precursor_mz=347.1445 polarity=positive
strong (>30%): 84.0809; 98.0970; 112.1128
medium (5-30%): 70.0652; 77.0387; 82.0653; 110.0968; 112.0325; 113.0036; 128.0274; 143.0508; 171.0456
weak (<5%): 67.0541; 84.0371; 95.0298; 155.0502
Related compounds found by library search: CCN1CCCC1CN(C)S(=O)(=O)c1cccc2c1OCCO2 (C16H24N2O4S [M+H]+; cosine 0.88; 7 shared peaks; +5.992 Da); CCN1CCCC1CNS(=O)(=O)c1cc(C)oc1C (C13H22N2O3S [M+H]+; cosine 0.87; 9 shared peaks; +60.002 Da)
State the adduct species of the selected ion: [M+H]+
What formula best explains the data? C15H23FN2O4S
If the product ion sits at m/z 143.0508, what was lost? C8H16N2O2S
Canonical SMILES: c1(S(=O)(=O)NCC2CCCN2CC)cc(OC)c(OC)cc1F
Substance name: N-[(1-ethylpyrrolidin-2-yl)methyl]-2-fluoro-4,5-dimethoxybenzene-1-sulfonamide
MS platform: Bruker timsTOF Pro 2
Which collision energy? 60 eV
Collision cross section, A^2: 178.4
